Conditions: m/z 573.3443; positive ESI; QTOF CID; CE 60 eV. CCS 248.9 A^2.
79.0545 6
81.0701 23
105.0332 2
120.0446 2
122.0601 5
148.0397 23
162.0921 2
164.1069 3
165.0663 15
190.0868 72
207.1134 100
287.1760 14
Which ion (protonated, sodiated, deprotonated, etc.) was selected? [2M+H]+. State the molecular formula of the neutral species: C17H22N2O2. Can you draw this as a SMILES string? CCCNC(=O)c1cccc(C(=O)NC2CC=CCC2)c1.
